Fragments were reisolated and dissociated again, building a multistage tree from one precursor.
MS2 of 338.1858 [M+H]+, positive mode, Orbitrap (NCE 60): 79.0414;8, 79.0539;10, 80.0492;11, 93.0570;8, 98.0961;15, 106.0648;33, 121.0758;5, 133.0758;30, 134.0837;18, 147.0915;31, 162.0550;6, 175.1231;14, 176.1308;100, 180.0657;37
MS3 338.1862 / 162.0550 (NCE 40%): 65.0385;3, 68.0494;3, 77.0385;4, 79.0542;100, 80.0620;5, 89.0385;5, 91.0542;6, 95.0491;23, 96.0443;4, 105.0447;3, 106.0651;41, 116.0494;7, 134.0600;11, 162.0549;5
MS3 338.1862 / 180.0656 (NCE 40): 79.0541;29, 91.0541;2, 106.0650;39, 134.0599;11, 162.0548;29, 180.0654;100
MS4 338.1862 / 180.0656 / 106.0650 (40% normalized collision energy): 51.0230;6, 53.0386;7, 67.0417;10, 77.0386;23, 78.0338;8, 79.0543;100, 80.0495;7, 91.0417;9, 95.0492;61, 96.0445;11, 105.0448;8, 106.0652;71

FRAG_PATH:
C20H24N3O2+, minus C11H16N2 gives C9H8NO2+
FORMULA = C20H23N3O2
SMILES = O=C(c1ccc(C2CC2)[nH]c1=O)N1CCCCCC1c1ccncc1
